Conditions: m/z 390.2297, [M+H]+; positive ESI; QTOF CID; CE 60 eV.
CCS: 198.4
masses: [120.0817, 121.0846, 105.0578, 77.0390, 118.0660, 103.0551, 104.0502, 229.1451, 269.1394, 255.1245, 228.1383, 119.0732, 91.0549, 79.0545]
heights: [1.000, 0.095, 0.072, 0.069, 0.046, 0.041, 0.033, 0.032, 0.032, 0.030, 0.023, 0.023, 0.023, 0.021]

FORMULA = C23H27N5O
SMILES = CN(CCC(=O)Nc1cccc(-c2nnc3n2CCCCC3)c1)c1ccccc1
